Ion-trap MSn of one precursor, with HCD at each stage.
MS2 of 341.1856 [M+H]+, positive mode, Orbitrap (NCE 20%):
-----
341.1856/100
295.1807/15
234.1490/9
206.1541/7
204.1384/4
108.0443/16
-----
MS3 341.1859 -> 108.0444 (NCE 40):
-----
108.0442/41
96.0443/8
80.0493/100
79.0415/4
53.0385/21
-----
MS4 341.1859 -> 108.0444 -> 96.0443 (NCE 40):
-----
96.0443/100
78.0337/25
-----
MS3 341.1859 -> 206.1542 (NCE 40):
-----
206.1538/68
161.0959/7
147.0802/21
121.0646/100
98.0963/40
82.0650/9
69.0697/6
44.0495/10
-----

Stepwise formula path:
C20H25N2O3+ -(C14H19NO2)-> C6H6NO+ -(C)-> C5H6NO+
C20H25N2O3+ -(C7H5NO2)-> C13H20NO+
1. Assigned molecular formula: C20H24N2O3
2. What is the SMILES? COc1ccc(CC2CCN(C(=O)C(O)c3cccnc3)CC2)cc1
